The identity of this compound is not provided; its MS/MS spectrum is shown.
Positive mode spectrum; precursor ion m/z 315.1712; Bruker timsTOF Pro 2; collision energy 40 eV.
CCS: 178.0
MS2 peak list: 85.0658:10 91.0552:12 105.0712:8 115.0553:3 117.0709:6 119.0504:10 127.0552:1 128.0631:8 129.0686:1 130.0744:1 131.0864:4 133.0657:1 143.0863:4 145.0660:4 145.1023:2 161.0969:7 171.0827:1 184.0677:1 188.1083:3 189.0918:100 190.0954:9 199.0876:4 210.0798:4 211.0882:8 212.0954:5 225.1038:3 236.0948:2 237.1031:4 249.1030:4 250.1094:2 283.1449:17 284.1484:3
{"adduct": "[M+H]+", "formula": "C18H22N2O3", "smiles": "COC1(c2noc(-c3cccc(C4CCCOC4)c3)n2)CCC1"}
